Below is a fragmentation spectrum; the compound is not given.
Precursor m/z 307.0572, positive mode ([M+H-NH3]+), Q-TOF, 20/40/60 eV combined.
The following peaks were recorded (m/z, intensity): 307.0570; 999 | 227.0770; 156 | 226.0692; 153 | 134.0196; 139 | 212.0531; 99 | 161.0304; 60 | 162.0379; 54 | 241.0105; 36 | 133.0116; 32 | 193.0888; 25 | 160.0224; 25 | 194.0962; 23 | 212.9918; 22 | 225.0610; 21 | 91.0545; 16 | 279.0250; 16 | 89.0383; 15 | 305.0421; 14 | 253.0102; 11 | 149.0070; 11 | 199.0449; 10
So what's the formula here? C14H17N3O2S2
Predicted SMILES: c1(-c2ccc(S(N)(=O)=O)cc2)csc(C2(N)CCCC2)n1
